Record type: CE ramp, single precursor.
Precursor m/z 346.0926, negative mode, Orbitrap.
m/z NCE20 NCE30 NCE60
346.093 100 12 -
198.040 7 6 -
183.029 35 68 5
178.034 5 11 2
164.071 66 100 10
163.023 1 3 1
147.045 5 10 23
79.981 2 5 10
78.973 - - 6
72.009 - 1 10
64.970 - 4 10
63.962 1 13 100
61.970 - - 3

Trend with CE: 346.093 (C15H18F2NO4S-) dominant early, 63.962 (O2S-) dominant late.
Adduct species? [M-H]-. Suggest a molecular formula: C15H19F2NO4S. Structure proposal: O=C(O)C(Cc1ccccc1)NS(=O)(=O)CC1CCCC1(F)F.
